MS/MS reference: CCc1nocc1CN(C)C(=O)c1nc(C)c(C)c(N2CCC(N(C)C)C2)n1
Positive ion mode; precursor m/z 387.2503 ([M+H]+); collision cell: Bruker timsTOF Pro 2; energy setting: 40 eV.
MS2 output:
strong (>30%): 233.140 278.198
medium (5-30%): 82.029 174.103 193.109 204.137 205.109 207.124 219.160 250.166 342.192 387.250
CCS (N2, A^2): 193.0
